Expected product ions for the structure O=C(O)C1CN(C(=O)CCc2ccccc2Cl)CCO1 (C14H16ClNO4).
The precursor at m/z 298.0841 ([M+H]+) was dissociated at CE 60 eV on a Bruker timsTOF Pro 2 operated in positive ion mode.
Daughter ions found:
Product m/z,Height
77.040,46
86.061,18
89.040,12
102.047,3
103.055,100
125.016,58
139.032,23
